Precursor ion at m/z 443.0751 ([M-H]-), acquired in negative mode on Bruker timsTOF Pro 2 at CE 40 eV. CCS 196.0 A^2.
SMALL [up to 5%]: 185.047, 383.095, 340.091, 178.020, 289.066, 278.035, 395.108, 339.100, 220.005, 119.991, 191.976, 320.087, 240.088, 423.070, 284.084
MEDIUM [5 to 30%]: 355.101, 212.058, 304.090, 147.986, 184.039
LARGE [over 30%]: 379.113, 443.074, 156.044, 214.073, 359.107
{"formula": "C16H15F3N6O4S", "precursor_ion": "C16H14F3N6O4S-", "fragments": "379.113 C16H14F3N6O2-; 359.107 C16H13F2N6O2-; 214.073 C10H8N5O-", "groups": "amide, lactam, sulfonamide, benzene ring, trifluoromethyl", "smiles": "CN(C(=O)c1ccc2c(c1)S(=O)(=O)Nc1ncnn1-2)C1CCN(CC(F)(F)F)C1=O"}
